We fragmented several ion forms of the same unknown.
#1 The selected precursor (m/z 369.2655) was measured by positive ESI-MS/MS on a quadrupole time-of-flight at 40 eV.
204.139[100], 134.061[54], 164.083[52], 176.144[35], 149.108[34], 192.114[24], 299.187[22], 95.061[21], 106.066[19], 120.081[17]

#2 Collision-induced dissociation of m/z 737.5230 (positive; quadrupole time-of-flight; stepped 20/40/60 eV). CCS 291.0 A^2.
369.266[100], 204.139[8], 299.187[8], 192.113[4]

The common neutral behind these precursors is 368.2582 from 369.2655 as [M+H]+, 368.2579 from 737.5230 as [2M+H]+.
Molecular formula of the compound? C22H32N4O. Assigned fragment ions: from the [M+H]+ precursor, 204.139 C13H18NO+; 176.144 C12H18N+; 164.083 C8H10N3O+; 149.108 C9H13N2+; 134.061 C8H8NO+. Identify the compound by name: N-(2,2-dimethylpropyl)-2-methyl-3-[4-(3-methyl-1H-pyrazol-4-yl)piperidine-1-carbonyl]aniline. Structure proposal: c1cc(NCC(C)(C)C)c(C)c(C(=O)N2CCC(c3c[nH]nc3C)CC2)c1.
